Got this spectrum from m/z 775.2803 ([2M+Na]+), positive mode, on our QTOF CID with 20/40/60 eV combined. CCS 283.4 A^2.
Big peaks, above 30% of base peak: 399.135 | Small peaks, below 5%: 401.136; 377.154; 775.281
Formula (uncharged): C19H24N2O4S.
